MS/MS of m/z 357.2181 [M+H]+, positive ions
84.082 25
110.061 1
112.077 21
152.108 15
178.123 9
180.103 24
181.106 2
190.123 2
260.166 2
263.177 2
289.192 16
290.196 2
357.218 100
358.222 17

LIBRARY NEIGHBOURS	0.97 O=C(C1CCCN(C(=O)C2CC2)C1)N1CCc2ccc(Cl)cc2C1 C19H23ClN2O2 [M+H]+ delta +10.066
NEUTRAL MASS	356.2100
CANDIDATE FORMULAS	C19H33O4P (-2.3 ppm), C21H28N2O3 (+2.3 ppm), C20H33ClO3 (-2.8 ppm), C13H32N4O5S (+4.2 ppm); 42 CHNOPSFCl formulas within 10 ppm
FORMULA	C21H28N2O3
FRAGMENTS	289.192 C17H25N2O2+, 180.103 C10H14NO2+, 178.123 C11H16NO+, 152.108 C9H14NO+, 112.077 C6H10NO+, 84.082 C5H10N+
DIAGNOSTIC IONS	84.082 = tetrahydropyridinium (piperidine type)
GROUPS	amide; benzene ring; piperidine
NAME	1-cyclopropanecarbonyl-3-(4-phenoxypiperidine-1-carbonyl)piperidine
SMILES	O=C(C1CCCN(C(=O)C2CC2)C1)N1CCC(Oc2ccccc2)CC1
INSTRUMENT	Bruker timsTOF Pro 2
COLLISION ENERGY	20/40/60 eV combined
CCS	191.6
